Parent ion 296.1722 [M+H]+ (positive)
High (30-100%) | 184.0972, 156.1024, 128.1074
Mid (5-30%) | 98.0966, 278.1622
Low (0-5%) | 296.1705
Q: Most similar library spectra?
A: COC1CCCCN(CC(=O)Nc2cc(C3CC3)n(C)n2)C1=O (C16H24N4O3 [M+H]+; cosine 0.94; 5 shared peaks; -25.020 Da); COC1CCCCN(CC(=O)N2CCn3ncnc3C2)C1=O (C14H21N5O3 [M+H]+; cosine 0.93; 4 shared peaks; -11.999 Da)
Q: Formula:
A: C13H21N5O3
Q: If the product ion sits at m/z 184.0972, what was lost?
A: C4H8N4
Q: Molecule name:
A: N-(1,5-dimethyl-1H-1,2,4-triazol-3-yl)-2-(3-methoxy-2-oxoazepan-1-yl)acetamide
Q: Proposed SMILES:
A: COC1CCCCN(CC(=O)Nc2nc(C)n(C)n2)C1=O
Q: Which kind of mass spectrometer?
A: Bruker timsTOF Pro 2
Q: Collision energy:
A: 20 eV
Q: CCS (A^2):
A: 232.6
